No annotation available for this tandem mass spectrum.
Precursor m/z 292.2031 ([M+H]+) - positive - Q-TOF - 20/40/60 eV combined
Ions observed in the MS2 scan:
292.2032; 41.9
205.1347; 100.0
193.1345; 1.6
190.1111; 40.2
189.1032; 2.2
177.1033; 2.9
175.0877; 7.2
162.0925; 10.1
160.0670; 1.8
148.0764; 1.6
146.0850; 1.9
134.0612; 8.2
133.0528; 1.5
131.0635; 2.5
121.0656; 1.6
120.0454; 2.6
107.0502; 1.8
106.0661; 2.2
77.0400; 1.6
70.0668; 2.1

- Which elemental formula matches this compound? C16H25N3O2
- 2D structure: CCNC(=O)CCN1CCN(c2ccccc2OC)CC1
